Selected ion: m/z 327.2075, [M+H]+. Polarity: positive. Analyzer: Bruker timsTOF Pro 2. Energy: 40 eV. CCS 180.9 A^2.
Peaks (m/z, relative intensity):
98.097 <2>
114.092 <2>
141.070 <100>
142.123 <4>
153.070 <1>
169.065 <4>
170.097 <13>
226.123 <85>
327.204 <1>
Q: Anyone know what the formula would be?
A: C20H26N2O2
Q: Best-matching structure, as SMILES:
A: O=C(Cc1ccc2ccccc2c1)NCCCN1CCC(O)CC1
